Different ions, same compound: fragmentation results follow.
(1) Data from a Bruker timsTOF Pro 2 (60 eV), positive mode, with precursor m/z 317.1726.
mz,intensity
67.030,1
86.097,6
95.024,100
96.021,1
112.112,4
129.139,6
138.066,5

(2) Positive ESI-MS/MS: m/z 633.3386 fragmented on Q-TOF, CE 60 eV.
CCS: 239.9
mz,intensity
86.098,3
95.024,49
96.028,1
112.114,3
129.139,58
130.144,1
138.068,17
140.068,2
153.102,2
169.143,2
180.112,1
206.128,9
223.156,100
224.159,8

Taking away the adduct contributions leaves 316.1653 from 317.1726 as [M+H]+; 316.1657 from 633.3386 as [2M+H]+.
formula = C15H20N6O2
fragments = from the [M+H]+ precursor, 138.066 C6H8N3O+; 129.139 C7H17N2+; 112.112 C7H14N+; 95.024 C4H3N2O+; 86.097 C5H12N+
smiles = CCCC1CN(C(=O)c2cn[nH]c2)CCN1C(=O)c1cn[nH]c1
